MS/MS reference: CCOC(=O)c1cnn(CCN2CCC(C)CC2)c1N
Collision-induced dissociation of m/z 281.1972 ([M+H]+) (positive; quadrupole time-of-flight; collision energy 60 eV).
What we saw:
+++ (> 30 %): 126.1279, 84.0810. ++ (5–30 %): 124.1143, 96.0806, 82.0656, 69.0700. + (≤ 5 %): 136.0533, 112.1103, 98.0977, 80.0487, 70.0640.
